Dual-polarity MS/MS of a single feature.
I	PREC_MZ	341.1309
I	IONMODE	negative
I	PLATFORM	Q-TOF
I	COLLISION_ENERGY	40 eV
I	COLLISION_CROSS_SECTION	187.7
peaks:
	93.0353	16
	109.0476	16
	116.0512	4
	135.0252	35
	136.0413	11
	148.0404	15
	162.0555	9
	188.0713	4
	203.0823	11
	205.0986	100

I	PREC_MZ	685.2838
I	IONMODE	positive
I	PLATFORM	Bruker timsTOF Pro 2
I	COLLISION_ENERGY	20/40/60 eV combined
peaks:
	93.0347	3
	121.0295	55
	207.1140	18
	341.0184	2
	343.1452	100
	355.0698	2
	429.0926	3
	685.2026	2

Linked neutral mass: 342.1382 from 341.1309 as [M-H]-, 342.1383 from 685.2838 as [2M+H]+
- Proposed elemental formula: C19H19FN2O3
- Top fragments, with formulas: from the [2M+H]+ precursor, 343.1452 C19H20FN2O3+
- Can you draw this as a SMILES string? C1CN(C(=O)c2cccc(O)c2)CCN1C(=O)Cc1ccccc1F
- Compound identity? 2-(2-fluorophenyl)-1-[4-(3-hydroxybenzoyl)piperazin-1-yl]ethan-1-one
